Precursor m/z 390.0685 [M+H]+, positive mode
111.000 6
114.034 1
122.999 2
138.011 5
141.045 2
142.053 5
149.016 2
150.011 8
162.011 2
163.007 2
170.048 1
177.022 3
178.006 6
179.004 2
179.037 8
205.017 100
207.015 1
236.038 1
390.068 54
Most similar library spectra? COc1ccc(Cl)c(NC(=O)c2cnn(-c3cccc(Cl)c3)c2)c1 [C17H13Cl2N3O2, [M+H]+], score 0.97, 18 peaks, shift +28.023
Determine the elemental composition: C18H16ClN3O3S
Write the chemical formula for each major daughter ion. 205.017 C10H6ClN2O+; 179.037 C9H8ClN2+; 111.000 C6H4Cl+
What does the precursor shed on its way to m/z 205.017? C8H11NO2S
From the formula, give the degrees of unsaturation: 12
Give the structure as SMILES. c1cc(Cl)cc(-n2cc(C(=O)Nc3cccc(S(=O)(=O)CC)c3)cn2)c1
Instrument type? Bruker timsTOF Pro 2
CE: stepped 20/40/60 eV
CCS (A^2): 204.2
